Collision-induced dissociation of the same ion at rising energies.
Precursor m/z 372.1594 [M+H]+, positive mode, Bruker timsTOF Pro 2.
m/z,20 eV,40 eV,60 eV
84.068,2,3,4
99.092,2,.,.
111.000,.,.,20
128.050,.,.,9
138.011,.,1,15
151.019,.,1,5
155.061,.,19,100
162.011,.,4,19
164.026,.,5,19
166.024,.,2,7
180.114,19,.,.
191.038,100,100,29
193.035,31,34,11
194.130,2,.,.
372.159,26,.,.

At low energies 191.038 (C10H8ClN2+) dominates the spectrum; 155.061 (C10H7N2+) does so at high energies.
Q: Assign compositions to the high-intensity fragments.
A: 191.038 C10H8ClN2+, 180.114 C9H14N3O+, 162.011 C9H5ClN+, 155.061 C10H7N2+, 111.000 C6H4Cl+
Q: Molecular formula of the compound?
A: C19H22ClN5O
Q: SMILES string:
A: Cc1cc(CN2CCN(Cc3cnn(-c4ccc(Cl)cc4)c3)CC2)no1
